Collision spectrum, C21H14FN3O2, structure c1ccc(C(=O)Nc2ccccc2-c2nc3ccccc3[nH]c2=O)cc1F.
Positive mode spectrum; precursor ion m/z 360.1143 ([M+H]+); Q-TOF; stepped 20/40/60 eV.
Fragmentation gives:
m/e,norm. int.
74.0151,0.03
75.0229,0.06
95.0293,0.60
123.0245,1.00
220.0876,0.13
221.0778,0.08
342.1044,0.14
360.1147,0.26
Collision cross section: 182.3
